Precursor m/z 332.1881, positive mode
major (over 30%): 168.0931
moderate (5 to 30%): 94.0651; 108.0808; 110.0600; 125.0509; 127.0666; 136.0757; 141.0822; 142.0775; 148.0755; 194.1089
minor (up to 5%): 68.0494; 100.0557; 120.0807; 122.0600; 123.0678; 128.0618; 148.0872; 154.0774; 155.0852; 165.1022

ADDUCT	[M+H]+
NEUTRAL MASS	331.1808
CANDIDATE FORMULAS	C17H22FN5O (0.0 ppm), C17H30FNS2 (+1.4 ppm), C16H29NO4S (-2.7 ppm); 12 CHNOPSFCl formulas within 5 ppm
FORMULA	C17H22FN5O
PRECURSOR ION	C17H23FN5O+
FRAGMENTS	194.1089 C10H13FN3+, 168.0931 C8H11FN3+, 142.0775 C6H9FN3+, 125.0509 C6H6FN2+, 94.0651 C6H8N+
SMILES	Cc1nc(C)c(F)c(N2CCN(Cc3ccn(C)c(=O)c3)CC2)n1
INSTRUMENT	Orbitrap ID-X
COLLISION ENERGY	60% (normalized)
